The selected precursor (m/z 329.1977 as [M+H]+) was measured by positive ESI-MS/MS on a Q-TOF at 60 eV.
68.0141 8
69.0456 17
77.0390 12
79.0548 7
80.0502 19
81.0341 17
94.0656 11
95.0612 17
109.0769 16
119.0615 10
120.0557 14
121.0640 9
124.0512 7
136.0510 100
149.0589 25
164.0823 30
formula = C18H24N4O2
groups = urea; furan; pyrazole
smiles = o1cccc1C1CCCCCN1C(=O)Nc1cn(C)nc1C1CC1
